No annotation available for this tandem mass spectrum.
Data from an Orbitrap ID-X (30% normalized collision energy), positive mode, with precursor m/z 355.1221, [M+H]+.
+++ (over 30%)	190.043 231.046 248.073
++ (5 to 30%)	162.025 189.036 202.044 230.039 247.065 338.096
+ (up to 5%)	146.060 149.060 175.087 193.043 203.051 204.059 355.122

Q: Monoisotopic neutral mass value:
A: 354.1150
Q: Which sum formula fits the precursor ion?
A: C18H19N4O2S+
Q: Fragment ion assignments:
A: 338.096 C18H16N3O2S+; 247.065 C11H11N4OS+; 230.039 C11H8N3OS+; 202.044 C10H8N3S+; 190.043 C9H8N3S+
Q: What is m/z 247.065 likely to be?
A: C11H11N4OS+
Q: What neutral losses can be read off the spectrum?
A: H3N (ammonia) to 338.096
Q: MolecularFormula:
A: C18H18N4O2S
Q: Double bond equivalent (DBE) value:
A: 12
Q: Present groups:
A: amide; thioether; benzene ring
Q: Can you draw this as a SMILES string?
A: Cc1ccccc1OCc1nnc(SCC(N)=O)n1-c1ccccc1
Q: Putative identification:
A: A2ti-2
